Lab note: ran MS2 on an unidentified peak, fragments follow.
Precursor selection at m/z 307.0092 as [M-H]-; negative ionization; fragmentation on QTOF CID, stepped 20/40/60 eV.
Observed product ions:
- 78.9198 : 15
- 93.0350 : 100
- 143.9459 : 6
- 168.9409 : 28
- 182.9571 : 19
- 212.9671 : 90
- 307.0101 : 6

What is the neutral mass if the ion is [M-H]-? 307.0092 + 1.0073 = 308.0165 Da.
The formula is C13H13BrN2O2 (+1.4 ppm, RDBE 8).
Going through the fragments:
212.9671 C7H6BrN2O-, loss of C6H6O
182.9571 C6H4BrN2-, loss of C7H8O2
168.9409 C5H2BrN2-, loss of C8H10O2
93.0350 C6H5O-, loss of C7H7BrN2O
78.9198 Br-, loss of C13H12N2O2; bromide
Structural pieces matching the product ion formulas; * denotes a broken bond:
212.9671 *CCNC(=O)c1cc(Br)c[nH]1
93.0350 *Oc1ccccc1
This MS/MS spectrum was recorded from O=C(NCCOc1ccccc1)c1cc(Br)c[nH]1, which has the formula C13H13BrN2O2.
